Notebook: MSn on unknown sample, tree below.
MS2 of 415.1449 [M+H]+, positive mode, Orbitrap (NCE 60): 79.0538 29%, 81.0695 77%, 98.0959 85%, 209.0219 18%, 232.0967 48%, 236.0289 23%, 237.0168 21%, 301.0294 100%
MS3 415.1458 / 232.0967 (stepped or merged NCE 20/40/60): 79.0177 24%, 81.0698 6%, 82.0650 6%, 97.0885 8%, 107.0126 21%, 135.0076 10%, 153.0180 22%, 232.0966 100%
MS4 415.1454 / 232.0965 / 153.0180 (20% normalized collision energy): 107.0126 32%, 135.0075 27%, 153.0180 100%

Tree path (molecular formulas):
C17H21F6N2O3+, minus C4H7F6N gives C13H14NO3+
Formula: C17H20F6N2O3
Name: flecainide
Smiles: O=C(NCC1CCCCN1)c1cc(OCC(F)(F)F)ccc1OCC(F)(F)F
